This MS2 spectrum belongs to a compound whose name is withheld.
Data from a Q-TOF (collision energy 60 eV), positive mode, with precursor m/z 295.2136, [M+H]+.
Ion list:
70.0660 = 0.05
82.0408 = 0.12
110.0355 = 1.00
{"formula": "C15H26N4O2", "smiles": "c1nn(C(C)C)cc1NC(=O)N1CCC(OCC(C)C)C1"}
